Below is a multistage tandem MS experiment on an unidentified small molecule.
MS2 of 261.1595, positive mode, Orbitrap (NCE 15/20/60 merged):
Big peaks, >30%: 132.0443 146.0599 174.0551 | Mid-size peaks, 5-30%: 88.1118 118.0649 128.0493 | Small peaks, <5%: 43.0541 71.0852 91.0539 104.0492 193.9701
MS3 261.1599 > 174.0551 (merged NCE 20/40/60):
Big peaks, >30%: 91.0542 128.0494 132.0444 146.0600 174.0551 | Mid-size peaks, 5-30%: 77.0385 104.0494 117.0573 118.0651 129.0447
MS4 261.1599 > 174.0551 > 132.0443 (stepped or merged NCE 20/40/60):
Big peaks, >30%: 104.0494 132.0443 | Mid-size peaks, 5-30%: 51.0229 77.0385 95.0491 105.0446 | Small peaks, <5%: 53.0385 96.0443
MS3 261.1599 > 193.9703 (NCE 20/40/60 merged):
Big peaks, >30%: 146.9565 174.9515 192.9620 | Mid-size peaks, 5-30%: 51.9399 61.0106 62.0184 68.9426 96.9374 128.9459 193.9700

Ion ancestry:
C15H21N2O2+ -(C5H13N)-> C10H8NO2+ -(C2H2O)-> C8H6NO+
{"adduct": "[M+H]+", "formula": "C15H20N2O2", "class": "Organoheterocyclic compounds > Indoles and derivatives > Indolyl carboxylic acids and derivatives", "smiles": "CC(C)CCNC(C(=O)O)c1c[nH]c2ccccc12"}
